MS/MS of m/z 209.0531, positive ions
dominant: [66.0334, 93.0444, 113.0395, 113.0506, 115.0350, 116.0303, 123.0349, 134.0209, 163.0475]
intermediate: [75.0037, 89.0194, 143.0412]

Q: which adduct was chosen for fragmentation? [M+H]+. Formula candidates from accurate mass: C7H7F3N2O2 (-0.7 ppm), C5H12N4OS2 (+2.7 ppm), C9H11ClF2O (-4.0 ppm), C10H6F2N2O (+4.8 ppm); 6 CHNOPSFCl formulas within 5 ppm. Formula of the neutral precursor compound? C7H7F3N2O2. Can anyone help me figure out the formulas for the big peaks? 163.0475 C6H6F3N2+; 134.0209 C5H3F3N+; 113.0506 C5H6FN2+. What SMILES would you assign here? Cc1cc(C(F)(F)F)nn1CC(=O)O. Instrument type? Orbitrap ID-X. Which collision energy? 60% (normalized).
